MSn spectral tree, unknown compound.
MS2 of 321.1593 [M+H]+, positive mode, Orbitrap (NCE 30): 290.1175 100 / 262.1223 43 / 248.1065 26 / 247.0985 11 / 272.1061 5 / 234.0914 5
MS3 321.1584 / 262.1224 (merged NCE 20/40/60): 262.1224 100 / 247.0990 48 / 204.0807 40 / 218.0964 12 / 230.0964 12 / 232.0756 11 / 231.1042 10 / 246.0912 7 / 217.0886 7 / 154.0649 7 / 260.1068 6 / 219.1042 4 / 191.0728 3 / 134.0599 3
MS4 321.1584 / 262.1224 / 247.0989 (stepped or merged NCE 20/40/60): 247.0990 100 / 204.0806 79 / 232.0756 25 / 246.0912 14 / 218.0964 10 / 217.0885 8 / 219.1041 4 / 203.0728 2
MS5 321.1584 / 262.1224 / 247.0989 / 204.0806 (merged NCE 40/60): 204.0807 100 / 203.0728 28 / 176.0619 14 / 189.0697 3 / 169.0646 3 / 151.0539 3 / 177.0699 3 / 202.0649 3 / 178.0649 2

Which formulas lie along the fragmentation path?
C20H21N2O2+, minus C2H5NO gives C18H16NO+, minus CH3 gives C17H13NO+, minus C2H3O gives C15H10N+
Q: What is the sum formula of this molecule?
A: C20H20N2O2
Q: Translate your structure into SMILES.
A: COc1cccc(-c2[nH]c3ccccc3c2C2CCC(=O)N2C)c1
